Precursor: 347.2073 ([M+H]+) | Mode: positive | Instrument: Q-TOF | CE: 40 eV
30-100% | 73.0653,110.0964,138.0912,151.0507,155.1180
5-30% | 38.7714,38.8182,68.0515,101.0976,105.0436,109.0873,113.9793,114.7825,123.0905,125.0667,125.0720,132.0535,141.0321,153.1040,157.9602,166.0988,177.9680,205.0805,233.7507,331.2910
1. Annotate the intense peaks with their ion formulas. 155.1180 C8H15N2O+, 151.0507 C7H7N2O2+, 110.0964 C7H12N+
2. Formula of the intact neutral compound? C18H26N4O3
3. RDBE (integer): 8
4. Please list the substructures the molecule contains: amide, tertiary amine, urea, benzene ring, piperazine, morpholine
5. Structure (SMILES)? CNC(=O)c1cccc(CCNC(=O)N2CCN3CCOCC3C2)c1
6. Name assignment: N-{2-[3-(methylcarbamoyl)phenyl]ethyl}-octahydropyrazino[2,1-c][1,4]oxazine-8-carboxamide
